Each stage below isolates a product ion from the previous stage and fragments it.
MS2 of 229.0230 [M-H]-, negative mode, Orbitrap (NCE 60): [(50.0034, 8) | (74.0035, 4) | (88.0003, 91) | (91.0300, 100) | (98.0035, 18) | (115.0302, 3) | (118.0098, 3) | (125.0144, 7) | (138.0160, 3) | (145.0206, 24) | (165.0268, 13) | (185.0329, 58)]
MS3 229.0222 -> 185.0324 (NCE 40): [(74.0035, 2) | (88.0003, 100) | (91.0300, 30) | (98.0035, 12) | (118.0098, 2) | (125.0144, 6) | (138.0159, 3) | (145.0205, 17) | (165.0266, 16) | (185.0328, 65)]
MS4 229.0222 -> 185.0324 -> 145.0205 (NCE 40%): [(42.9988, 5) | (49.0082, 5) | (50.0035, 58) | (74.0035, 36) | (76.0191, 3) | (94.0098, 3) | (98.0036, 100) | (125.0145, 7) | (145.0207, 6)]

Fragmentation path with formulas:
C9H4F3N2O2- -(CO2)-> C8H4F3N2- -(F2H2)-> C8H2FN2-
FORMULA	C9H5F3N2O2
SMILES	O=C(O)c1c(C(F)(F)F)nc2ccccn12
